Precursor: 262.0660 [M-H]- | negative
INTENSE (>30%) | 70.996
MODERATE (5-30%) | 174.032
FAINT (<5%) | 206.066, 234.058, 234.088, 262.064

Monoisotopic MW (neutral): 263.0728. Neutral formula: C12H13N3O2S. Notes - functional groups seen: amide; methoxy; benzene ring. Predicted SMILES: COc1ccccc1CNC(=O)c1snnc1C. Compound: N-[(2-methoxyphenyl)methyl]-4-methyl-1,2,3-thiadiazole-5-carboxamide. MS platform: Bruker timsTOF Pro 2. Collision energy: 20/40/60 eV combined. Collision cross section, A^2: 159.6.
